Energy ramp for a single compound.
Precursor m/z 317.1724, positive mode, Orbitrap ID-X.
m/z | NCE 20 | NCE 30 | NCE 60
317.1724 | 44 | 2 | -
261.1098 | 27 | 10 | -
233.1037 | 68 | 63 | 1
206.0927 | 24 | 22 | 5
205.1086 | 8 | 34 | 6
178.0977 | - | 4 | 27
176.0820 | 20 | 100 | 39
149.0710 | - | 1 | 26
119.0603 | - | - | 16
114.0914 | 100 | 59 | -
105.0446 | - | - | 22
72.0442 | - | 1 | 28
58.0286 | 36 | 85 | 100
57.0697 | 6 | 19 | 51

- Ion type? [M+H]+
- Which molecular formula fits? C15H20N6O2
- Which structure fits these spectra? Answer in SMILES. CN(C)C(=O)c1ccnc(NC(=O)c2cn(C(C)(C)C)nn2)c1
